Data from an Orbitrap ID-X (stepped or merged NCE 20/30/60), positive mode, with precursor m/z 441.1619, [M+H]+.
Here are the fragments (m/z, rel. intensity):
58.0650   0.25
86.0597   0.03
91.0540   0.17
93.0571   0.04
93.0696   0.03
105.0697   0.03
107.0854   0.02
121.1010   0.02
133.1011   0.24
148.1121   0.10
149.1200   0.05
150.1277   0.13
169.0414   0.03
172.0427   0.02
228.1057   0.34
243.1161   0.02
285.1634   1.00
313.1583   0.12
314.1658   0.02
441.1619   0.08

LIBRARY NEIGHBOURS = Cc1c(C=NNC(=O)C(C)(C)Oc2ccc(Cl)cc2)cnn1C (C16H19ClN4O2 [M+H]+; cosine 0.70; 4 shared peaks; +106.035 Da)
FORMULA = C21H29ClN2O4S
SMILES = O=S(C)(=O)NC12CC3CC(C1)C(NC(=O)C(C)(C)Oc1ccc(Cl)cc1)C(C3)C2
